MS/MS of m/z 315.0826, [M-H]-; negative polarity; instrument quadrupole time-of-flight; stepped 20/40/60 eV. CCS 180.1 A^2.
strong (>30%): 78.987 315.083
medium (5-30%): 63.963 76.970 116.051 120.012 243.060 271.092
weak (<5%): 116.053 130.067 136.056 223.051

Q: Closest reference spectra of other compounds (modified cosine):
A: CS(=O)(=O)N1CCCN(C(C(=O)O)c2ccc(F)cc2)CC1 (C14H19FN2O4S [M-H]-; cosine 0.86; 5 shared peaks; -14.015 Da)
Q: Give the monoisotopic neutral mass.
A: 316.0893
Q: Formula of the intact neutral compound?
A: C13H17FN2O4S
Q: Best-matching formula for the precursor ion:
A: C13H16FN2O4S-
Q: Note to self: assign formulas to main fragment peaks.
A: 271.092 C12H16FN2O2S-; 136.056 C8H7FN-; 120.012 C3H6NO2S-; 116.051 C8H6N-; 78.987 CH3O2S-; 76.970 CHO2S-; 63.963 O2S-
Q: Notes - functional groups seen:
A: carboxylic acid; tertiary amine; sulfonamide; benzene ring; piperazine; aryl fluoride
Q: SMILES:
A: CS(=O)(=O)N1CCN(Cc2ccc(C(=O)O)cc2F)CC1
